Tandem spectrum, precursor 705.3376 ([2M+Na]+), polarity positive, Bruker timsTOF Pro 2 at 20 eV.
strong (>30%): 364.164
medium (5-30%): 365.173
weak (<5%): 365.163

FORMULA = C19H23N3O3
